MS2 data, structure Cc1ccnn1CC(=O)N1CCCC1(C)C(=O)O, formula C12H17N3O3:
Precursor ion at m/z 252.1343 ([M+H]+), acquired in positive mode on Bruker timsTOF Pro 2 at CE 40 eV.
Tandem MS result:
m/z 84.0816 / 27 <C5H10N+>; 95.0609 / 100 <C5H7N2+>; 96.0815 / 10 <C6H10N+>; 112.0766 / 3 <C6H10NO+>; 114.0921 / 2 <C6H12NO+>
CCS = 154.1
